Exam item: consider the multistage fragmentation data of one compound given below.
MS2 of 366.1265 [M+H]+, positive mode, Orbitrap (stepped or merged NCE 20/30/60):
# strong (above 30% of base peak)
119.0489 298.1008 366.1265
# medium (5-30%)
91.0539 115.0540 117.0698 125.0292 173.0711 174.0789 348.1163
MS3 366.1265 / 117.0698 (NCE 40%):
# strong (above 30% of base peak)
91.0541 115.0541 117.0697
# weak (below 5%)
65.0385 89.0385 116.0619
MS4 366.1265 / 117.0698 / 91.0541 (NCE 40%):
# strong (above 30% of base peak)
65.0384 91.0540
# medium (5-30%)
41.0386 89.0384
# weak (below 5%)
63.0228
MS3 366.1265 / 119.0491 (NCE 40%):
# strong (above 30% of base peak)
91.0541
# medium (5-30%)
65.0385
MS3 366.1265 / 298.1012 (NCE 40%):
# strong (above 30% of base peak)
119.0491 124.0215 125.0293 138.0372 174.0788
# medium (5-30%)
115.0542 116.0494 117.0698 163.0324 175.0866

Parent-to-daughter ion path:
C20H20N3O2S+, minus C4H4O gives C16H16N3OS+
FORMULA	C20H19N3O2S
CLASS	Anilides
NAME	N-[4-({[5-(2-METHYLPHENYL)-1,3,4-OXADIAZOL-2-YL]METHYL}SULFANYL)PHENYL]CYCLOPROPANECARBOXAMIDE
SMILES	Cc1ccccc1-c1nnc(CSc2ccc(NC(=O)C3CC3)cc2)o1
